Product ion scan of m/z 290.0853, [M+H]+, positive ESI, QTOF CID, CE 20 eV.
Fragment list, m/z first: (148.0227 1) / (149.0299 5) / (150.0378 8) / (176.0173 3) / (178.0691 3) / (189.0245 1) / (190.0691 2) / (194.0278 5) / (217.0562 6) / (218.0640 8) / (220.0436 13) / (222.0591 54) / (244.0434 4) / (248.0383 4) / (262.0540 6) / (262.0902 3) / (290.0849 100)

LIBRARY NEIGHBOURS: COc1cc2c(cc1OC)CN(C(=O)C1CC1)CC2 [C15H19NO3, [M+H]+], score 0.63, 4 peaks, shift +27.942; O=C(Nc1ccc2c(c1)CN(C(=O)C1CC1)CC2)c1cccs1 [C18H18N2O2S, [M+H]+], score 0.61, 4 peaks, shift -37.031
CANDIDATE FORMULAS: C15H15NO3S (+2.6 ppm), C11H15NO8 (-6.0 ppm), C7H20ClN5OS2 (-6.1 ppm), C12H13F2NO5 (+6.4 ppm); 36 CHNOPSFCl formulas within 10 ppm
FORMULA: C15H15NO3S
PRECURSOR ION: C15H16NO3S+
FRAGMENTS: 262.0540 C13H12NO3S+, 222.0591 C11H12NO2S+, 220.0436 C11H10NO2S+, 218.0640 C12H12NOS+, 217.0562 C12H11NOS+, 194.0278 C9H8NO2S+, 150.0378 C8H8NS+, 149.0299 C8H7NS+
GROUPS: ester; amide; benzene ring; thiophene
SMILES: CCOC(=O)c1cc2cc(NC(=O)C3CC3)ccc2s1
NAME: ethyl 5-cyclopropaneamido-1-benzothiophene-2-carboxylate
